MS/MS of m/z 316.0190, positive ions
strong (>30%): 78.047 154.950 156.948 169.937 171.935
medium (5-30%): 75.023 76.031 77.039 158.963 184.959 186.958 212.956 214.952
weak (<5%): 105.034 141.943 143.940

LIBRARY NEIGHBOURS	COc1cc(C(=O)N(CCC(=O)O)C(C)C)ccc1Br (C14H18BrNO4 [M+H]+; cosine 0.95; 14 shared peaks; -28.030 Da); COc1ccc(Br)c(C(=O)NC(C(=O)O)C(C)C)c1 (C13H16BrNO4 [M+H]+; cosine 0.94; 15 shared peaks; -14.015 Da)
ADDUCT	[M+H]+
NEUTRAL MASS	315.0106
FORMULA	C12H14BrNO4
FRAGMENTS	169.937 C6H3BrO+; 154.950 C6H4Br+; 78.047 C6H6+; 77.039 C6H5+; 76.031 C6H4+
DIAGNOSTIC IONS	105.034 = benzoyl; 77.039 = phenyl
RDBE	6
SMILES	COc1cc(C(=O)N(C)CCC(=O)O)ccc1Br
NAME	3-[1-(4-bromo-3-methoxyphenyl)-N-methylformamido]propanoic acid
INSTRUMENT	Bruker timsTOF Pro 2
COLLISION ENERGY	60 eV
CCS	163.4
